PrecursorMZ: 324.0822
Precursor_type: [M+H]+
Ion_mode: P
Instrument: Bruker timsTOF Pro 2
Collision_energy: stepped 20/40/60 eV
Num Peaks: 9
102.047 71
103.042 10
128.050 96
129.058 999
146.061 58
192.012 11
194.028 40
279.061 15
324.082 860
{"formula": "C14H14FN3O3S", "groups": "amide; sulfonamide; benzene ring; pyridine; pyrrolidine", "smiles": "c12cccnc1cccc2S(=O)(=O)N1CC(F)CC1C(N)=O"}
